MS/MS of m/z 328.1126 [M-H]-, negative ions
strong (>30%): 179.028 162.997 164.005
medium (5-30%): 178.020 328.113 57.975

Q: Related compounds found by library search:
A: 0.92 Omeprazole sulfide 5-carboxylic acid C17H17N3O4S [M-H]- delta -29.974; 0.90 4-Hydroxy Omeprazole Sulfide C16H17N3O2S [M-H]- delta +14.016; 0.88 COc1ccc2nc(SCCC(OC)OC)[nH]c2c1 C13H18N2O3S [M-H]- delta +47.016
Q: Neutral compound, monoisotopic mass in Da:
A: 329.1198
Q: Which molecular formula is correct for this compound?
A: C17H19N3O2S
Q: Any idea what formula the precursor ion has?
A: C17H18N3O2S-
Q: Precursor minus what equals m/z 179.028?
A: C9H11NO
Q: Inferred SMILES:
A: COc1ccc2nc(SCc3ncc(C)c(OC)c3C)[nH]c2c1
Q: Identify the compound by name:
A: Ufiprazole
Q: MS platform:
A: Orbitrap ID-X
Q: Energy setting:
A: merged NCE 20/30/60
